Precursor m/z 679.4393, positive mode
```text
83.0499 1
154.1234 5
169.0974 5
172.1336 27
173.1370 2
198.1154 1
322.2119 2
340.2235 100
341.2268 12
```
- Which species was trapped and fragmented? [2M+H]+
- Chemical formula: C17H29N3O4
- Fragment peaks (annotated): 340.2235 C17H30N3O4+, 172.1336 C9H18NO2+, 169.0974 C8H13N2O2+, 154.1234 C9H16NO+
- Give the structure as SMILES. CC(=O)N1CCC(NC(=O)N2CC(C)(C)OC3(CCOC3)C2)CC1
- Give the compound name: N-(1-acetylpiperidin-4-yl)-7,7-dimethyl-2,6-dioxa-9-azaspiro[4.5]decane-9-carboxamide
- Which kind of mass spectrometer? Bruker timsTOF Pro 2
- Collision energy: 40 eV
- CCS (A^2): 254.5
